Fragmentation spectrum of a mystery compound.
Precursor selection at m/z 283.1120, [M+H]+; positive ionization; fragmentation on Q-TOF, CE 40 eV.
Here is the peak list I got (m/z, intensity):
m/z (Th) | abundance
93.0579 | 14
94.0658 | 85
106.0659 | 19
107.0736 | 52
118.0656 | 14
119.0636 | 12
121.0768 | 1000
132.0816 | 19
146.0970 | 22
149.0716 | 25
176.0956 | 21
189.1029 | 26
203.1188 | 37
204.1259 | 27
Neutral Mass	282.1038
Fragments	203.1188 C12H15N2O+; 121.0768 C7H9N2+; 107.0736 C7H9N+; 94.0658 C6H8N+
Formula	C13H18N2O3S
Groups	amide, pyridine
Smiles	C1CCC1(C(=O)NCc1ccncc1C)S(C)(=O)=O
